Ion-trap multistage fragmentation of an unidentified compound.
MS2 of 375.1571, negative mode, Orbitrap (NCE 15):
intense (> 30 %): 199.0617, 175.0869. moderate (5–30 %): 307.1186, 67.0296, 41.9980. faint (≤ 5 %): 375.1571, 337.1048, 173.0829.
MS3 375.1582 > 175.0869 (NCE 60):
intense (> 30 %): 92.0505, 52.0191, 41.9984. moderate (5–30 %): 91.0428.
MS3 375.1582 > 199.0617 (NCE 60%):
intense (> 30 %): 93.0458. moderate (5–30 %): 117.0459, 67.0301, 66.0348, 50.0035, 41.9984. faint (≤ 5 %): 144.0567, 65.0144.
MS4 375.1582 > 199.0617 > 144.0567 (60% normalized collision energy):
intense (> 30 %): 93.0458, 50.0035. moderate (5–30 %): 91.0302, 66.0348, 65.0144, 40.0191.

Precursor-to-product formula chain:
C20H19N6O2- -(C10H8N4O)-> C10H11N2O-
C20H19N6O2- -(C10H12N2O)-> C10H7N4O- -(C2HNO)-> C8H6N3-
PRECURSOR_TYPE: [M-H]-. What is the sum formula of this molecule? C20H20N6O2. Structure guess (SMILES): O=C(NCc1cccnc1-n1ccnc1)Nc1cccc(C(=O)NC2CC2)c1.
